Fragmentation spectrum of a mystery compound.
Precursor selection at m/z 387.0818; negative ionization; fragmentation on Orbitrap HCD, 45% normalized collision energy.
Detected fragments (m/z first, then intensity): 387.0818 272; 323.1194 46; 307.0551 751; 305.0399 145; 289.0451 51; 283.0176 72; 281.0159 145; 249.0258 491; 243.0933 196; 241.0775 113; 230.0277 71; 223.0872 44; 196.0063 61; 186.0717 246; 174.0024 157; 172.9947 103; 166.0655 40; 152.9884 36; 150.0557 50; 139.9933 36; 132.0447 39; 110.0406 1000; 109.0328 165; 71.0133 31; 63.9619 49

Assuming [M-H]-, subtracting the adduct gives 387.0818 + 1.0073 = 388.0891 Da for the neutral.
Candidates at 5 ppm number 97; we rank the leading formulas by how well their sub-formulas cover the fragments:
C19H17FN2O4S -0.6 ppm, 100%
C14H18ClFN6O2S +1.6 ppm, 100%
C15H22ClN4O2PS +0.3 ppm, 99%
C10H19F2N6O4PS -0.9 ppm, 99%
Rather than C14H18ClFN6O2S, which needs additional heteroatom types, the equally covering C19H17FN2O4S is selected (-0.6 ppm, RDBE 12).
Product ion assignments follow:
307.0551 C17H11N2O2S-, loss of C2H5FO2
305.0399 C14H10FN2O3S-, loss of C5H6O
289.0451 C14H10FN2O2S-, loss of C5H6O2
283.0176 C14H7N2O3S-, loss of C5H9FO
230.0277 C12H8NO2S-, loss of C7H8FNO2
172.9947 C6H4FNO2S-, loss of C13H12NO2
110.0406 C6H5FN-, loss of C13H11NO4S
Q: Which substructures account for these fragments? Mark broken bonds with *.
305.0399 *N(C)C(=O)c1cccc(S(=O)(=O)Nc2ccccc2F)c1
230.0277 *c1cccc(S(=O)(=O)Nc2ccccc2*)c1
172.9947 *S(=O)(=O)Nc1ccccc1F
110.0406 *Nc1ccccc1F
Identified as CN(Cc1ccco1)C(=O)c1cccc(S(=O)(=O)Nc2ccccc2F)c1 (molecular formula C19H17FN2O4S).
